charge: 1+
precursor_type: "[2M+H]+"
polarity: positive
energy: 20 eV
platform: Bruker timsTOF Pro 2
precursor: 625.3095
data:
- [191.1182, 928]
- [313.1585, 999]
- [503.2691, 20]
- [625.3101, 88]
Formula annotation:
C15H24N2O3S
What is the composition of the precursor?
C30H49N4O6S2+
Top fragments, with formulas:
191.1182 C11H15N2O+
Tentative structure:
CCC(Nc1ccc(CS(=O)(=O)C(C)(C)C)cc1)C(N)=O
